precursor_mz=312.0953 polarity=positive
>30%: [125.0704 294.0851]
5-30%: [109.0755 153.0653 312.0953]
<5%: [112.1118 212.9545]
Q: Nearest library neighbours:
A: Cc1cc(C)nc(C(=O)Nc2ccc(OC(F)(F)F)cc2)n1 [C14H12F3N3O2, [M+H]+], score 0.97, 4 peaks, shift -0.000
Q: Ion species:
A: [M+H]+
Q: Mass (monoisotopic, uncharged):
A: 311.0882
Q: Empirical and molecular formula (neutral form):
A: C14H12F3N3O2
Q: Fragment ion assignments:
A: 294.0851 C14H11F3N3O+
Q: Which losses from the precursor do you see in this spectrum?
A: H2O (water) to 294.0851
Q: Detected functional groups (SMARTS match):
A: amide, methoxy, benzene ring, pyrimidine, trifluoromethyl
Q: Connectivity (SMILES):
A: COc1ccccc1CNC(=O)c1nccc(C(F)(F)F)n1
Q: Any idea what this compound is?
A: N-[(2-methoxyphenyl)methyl]-4-(trifluoromethyl)pyrimidine-2-carboxamide
Q: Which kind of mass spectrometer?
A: Orbitrap ID-X
Q: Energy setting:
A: NCE 30
